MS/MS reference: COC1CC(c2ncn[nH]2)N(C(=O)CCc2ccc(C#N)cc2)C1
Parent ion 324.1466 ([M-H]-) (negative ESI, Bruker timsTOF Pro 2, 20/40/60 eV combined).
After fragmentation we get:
# > 30 %
167.094 [C7H11N4O-] 324.147 [C17H18N5O2-]
# 5–30 %
135.067 [C6H7N4-] 108.056 [C5H6N3-] 292.121 [C16H14N5O-] 133.052 [C6H5N4-] 93.020 [C3HN4-]
# ≤ 5 %
118.041 [C6H4N3-] 173.071 [C10H9N2O-] 130.065 [C9H8N-] 106.041 [C5H4N3-]
